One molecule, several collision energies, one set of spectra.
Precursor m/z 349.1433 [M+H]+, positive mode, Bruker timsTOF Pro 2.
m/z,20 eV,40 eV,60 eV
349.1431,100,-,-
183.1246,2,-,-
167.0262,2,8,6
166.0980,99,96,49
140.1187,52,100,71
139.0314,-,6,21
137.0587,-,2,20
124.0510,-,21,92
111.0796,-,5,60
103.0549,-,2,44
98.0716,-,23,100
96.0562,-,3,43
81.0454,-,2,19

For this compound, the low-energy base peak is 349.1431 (C17H22ClN4O2+) and the high-energy base peak is 98.0716 (C4H8N3+).
For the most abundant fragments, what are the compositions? 166.0980 C8H12N3O+; 140.1187 C7H14N3+; 139.0314 C8H8Cl+; 124.0510 C5H6N3O+; 103.0549 C8H7+; 98.0716 C4H8N3+; 96.0562 C4H6N3+; 81.0454 C4H5N2+. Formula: C17H21ClN4O2. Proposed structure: CCCc1cc(NC(=O)NC2CCOc3c(Cl)cccc32)n(C)n1.
